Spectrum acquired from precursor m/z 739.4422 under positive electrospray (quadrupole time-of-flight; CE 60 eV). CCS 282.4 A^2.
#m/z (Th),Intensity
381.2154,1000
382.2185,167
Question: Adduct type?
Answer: [2M+Na]+
Question: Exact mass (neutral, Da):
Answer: 358.2256
Question: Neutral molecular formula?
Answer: C21H30N2O3
Question: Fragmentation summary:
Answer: 381.2154 C21H30N2NaO3+
